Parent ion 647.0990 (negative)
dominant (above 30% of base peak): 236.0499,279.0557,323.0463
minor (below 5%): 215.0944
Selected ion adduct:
[2M-H]-
Monoisotopic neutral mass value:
324.0528
What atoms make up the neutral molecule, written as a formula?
C12H12N4O5S
What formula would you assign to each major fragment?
279.0557 C11H11N4O3S-, 236.0499 C10H10N3O2S-
How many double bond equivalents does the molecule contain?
9
Q: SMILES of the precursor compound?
NC(=O)c1ccc(S(=O)(=O)Nc2cnn(C)c2C(=O)O)cc1
Which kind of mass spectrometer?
Bruker timsTOF Pro 2
CE:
40 eV
CCS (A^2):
224.6
